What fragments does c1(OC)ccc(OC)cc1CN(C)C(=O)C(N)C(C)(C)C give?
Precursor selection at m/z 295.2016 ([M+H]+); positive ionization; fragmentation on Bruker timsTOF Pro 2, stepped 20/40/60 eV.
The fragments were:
peakList <- data.frame(mz = c(77.039, 78.047, 91.055, 121.066, 123.081, 151.076),
  RelativeIntensity = c(14, 7, 27, 52, 7, 100),
  annotation = c("C6H5+", "C6H6+", "C7H7+", "C8H9O+", "C8H11O+", "C9H11O2+"))
CCS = 170.2
